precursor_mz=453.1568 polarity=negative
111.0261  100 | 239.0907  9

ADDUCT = [M+HCOO]-
NEUTRAL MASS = 408.1598
FORMULA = C22H21FN4O3
SMILES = Cc1cc(C)cc(-n2ncc3c(=O)n(CC(O)COc4ccc(F)cc4)cnc32)c1
INSTRUMENT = Bruker timsTOF Pro 2
COLLISION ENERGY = 60 eV
CCS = 213.3
